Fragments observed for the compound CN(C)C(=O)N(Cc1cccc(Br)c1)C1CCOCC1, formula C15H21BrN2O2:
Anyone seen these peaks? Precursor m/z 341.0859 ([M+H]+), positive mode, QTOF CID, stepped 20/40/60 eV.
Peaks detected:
intense (30-100%) | 168.9654 [C7H6Br+],257.0290 [C10H14BrN2O+]
moderate (5-30%) | 72.0450 [C3H6NO+],89.0391 [C7H5+],90.0467 [C7H6+],214.0231 [C9H13BrN+],341.0860 [C15H22BrN2O2+]
faint (0-5%) | 171.1134 [C8H15N2O2+]
Collision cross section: 167.8
